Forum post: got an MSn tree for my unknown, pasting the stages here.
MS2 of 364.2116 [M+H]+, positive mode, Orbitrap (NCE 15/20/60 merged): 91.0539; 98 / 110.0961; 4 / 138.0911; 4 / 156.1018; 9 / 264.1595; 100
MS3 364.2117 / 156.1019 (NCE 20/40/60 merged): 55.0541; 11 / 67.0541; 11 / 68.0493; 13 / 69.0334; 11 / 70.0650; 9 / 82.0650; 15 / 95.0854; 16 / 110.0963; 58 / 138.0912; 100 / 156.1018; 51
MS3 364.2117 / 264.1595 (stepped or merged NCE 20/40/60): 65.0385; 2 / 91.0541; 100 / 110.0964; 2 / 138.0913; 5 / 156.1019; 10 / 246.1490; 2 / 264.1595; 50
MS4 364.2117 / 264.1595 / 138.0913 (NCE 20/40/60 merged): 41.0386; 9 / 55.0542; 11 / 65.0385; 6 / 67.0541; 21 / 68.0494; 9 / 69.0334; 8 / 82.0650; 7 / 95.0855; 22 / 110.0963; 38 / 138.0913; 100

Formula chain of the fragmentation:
C20H30NO5+, minus C12H16O3 gives C8H14NO2+
C20H30NO5+, minus C5H8O2 gives C15H22NO3+, minus C7H10O2 gives C8H12NO+
FORMULA: C20H29NO5
SMILES: C(O)(C(C)C(=O)OCc1ccccc1)C1CCCN1C(=O)OC(C)(C)C
